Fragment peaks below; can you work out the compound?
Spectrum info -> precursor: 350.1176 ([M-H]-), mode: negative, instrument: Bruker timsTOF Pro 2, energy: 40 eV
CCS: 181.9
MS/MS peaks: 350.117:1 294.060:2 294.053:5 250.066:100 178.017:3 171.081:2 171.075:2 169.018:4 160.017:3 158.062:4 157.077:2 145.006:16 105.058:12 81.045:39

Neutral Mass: 351.1253
Precursor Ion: C16H20N3O4S-
Fragments: 250.066 C11H12N3O2S-, 145.006 C4H5N2O2S-, 81.045 C4H5N2-
Neutral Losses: C5H8O2 (a Boc group, as isobutene + CO2) to 250.066
Formula: C16H21N3O4S
Rdbe: 8
Groups: ester, aniline nitrogen, sulfonamide, benzene ring, pyrazole
Smiles: Cc1cccc(C(=O)OC(C)(C)C)c1NS(=O)(=O)c1ccn(C)n1
